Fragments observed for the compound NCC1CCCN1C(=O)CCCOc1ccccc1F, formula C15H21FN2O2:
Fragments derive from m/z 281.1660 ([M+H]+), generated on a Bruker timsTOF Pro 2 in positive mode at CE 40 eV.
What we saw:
(69.034 3) (82.066 3) (84.081 100) (86.061 6) (97.089 3)
(101.108 4) (113.040 2) (125.041 16) (125.085 19) (139.056 7)
(181.067 2) (264.140 13)
